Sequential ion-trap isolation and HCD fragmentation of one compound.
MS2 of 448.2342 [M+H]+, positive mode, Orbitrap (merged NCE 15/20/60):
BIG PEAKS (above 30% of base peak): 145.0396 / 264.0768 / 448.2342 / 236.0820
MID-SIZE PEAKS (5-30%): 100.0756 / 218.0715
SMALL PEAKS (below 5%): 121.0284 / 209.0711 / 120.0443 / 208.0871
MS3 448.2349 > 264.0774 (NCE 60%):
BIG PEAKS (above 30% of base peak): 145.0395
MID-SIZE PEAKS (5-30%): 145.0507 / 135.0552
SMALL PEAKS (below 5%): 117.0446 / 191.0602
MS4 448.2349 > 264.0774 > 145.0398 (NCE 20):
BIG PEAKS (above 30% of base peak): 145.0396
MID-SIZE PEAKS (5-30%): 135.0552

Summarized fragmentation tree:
C25H30N5O3+ -(C10H20N2O)-> C15H10N3O2+ -(C7H5NO)-> C8H5N2O+
Formula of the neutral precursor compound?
C25H29N5O3
Report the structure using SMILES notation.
O=C(Nc1cccc(C(=O)N2CCCC(CN3CCOCC3)C2)c1)c1ccc2nc[nH]c2c1
